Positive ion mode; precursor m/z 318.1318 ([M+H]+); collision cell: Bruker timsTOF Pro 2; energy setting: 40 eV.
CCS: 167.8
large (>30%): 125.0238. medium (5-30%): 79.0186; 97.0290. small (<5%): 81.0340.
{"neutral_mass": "317.1239", "fragments": "125.0238 C6H5O3+", "formula": "C15H18F3NO3", "name": "5-{[9-(trifluoromethyl)-6-azaspiro[3.5]nonan-6-yl]methyl}furan-2-carboxylic acid", "smiles": "O=C(O)c1ccc(CN2CCC(C(F)(F)F)C3(CCC3)C2)o1"}
